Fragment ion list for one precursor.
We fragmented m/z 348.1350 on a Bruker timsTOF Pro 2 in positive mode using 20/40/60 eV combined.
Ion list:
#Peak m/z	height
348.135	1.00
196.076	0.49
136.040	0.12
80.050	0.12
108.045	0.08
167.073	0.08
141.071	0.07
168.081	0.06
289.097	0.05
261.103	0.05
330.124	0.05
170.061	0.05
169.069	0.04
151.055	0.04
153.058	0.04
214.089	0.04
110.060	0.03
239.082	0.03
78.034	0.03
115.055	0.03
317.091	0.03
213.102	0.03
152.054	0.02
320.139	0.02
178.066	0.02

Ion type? [M+H]+. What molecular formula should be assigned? C20H17N3O3. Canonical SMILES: Cn1ccc(C(=O)Nc2cccc(-c3ccc4c(c3)CCO4)n2)cc1=O.
